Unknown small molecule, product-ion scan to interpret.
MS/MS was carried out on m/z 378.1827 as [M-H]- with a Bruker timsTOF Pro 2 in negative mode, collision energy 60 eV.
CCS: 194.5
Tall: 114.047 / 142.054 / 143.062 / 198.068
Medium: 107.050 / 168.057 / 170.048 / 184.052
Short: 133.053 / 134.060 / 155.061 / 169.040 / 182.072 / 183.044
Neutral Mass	379.1896
Precursor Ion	C22H24N3O3-
Fragments	198.068 C11H8N3O-; 184.052 C10H6N3O-; 170.048 C10H6N2O-; 168.057 C10H6N3-; 143.062 C9H7N2-; 142.054 C9H6N2-; 114.047 C9H6-; 107.050 C7H7O-
Formula	C22H25N3O3
Rdbe	12
Smiles	COc1ccccc1C(CNC(=O)c1c[nH]nc1-c1ccccc1)OC(C)C
Name	N-[2-(2-methoxyphenyl)-2-(propan-2-yloxy)ethyl]-3-phenyl-1H-pyrazole-4-carboxamide
